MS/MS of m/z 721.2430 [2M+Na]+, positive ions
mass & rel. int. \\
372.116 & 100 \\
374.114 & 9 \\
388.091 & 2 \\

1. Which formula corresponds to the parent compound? C17H20FN3O2S
2. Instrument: Bruker timsTOF Pro 2
3. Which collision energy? 20 eV
4. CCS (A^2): 262.4
